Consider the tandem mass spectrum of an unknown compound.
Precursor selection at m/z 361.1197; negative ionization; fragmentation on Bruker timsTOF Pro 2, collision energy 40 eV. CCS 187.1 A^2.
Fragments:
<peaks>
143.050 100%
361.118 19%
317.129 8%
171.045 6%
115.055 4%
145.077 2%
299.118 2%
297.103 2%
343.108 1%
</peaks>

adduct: [M-H]-
neutral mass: 362.1267
precursor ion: C21H17N2O4-
fragments: 317.129 C20H17N2O2-; 171.045 C11H7O2-; 143.050 C10H7O-; 115.055 C9H7-
neutral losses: CO2 (carbon dioxide) to 317.129
formula: C21H18N2O4
groups: amide; phenol; carbamate; benzene ring
smiles: c1cccc2cc(C(=O)NCc3cccc(N4CCOC4=O)c3)c(O)cc12
name: 3-hydroxy-N-{[3-(2-oxo-1,3-oxazolidin-3-yl)phenyl]methyl}naphthalene-2-carboxamide
